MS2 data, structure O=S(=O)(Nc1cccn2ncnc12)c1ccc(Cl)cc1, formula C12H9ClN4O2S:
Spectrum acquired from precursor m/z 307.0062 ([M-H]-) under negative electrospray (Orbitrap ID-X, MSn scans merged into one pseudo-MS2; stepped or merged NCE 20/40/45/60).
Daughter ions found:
ProductMz	307.0061	243.0440	241.0284	216.0324	214.0177	189.0223	174.9620	133.0516	132.0436	131.0359	126.9950	111.0005	106.0410	105.0331
Relative intensity	100	33	20	3	3	3	6	60	6	14	3	4	6	6
ann	C12H8ClN4O2S-	-	-	-	-	-	C6H4ClO2S-	C6H5N4-	C6H4N4-	C6H3N4-	-	C6H4Cl-	-	-
